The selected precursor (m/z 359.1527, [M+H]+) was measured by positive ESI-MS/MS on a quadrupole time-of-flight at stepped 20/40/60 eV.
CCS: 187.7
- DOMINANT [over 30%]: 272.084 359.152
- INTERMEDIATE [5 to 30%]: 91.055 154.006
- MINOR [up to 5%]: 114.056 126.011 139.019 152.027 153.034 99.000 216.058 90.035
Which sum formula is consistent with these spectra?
C20H23ClN2O2
Structure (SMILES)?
O=C(c1ccc(NCCCc2ccccc2)cc1Cl)N1CCOCC1
